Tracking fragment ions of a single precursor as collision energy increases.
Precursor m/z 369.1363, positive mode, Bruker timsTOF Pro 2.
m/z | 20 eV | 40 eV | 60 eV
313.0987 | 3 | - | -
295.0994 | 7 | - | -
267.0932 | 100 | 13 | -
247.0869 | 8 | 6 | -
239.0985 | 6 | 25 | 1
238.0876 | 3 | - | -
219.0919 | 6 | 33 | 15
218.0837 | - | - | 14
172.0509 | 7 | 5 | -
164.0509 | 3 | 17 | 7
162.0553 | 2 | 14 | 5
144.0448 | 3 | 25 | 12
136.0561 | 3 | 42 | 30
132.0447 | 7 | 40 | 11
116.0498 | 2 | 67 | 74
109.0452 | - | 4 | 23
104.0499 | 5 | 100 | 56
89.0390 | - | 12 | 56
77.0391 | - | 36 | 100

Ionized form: [M+H]+
From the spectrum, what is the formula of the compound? C19H17FN4O3
Please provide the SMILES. CCOC(=O)CN(C(=O)c1cn(-c2ccccc2)nn1)c1ccccc1F
Best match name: ethyl 2-[N-(2-fluorophenyl)-1-(1-phenyl-1H-1,2,3-triazol-4-yl)formamido]acetate
